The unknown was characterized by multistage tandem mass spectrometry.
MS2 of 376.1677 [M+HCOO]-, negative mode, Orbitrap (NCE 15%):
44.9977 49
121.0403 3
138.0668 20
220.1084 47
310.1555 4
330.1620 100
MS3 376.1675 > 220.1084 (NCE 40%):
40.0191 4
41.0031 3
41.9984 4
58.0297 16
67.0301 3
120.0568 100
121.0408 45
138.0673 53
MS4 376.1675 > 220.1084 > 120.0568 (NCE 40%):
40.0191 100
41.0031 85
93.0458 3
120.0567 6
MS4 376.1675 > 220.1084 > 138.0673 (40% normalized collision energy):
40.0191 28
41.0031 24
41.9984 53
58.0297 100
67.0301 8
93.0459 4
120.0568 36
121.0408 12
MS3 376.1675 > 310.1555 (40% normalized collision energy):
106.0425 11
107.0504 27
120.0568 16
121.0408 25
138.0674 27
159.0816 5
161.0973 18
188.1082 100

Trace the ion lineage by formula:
C19H23FN3O4- -(C8H9FO2)-> C11H14N3O2- -(C5H8O2)-> C6H6N3-
C19H23FN3O4- -(C8H9FO2)-> C11H14N3O2- -(C5H6O)-> C6H8N3O-
C19H23FN3O4- -(CH3FO2)-> C18H20N3O2-
Formula	C18H22FN3O2
Smiles	C(Cc1cnc[nH]1)C(=O)N1CCC(O)(Cc2ccccc2F)CC1
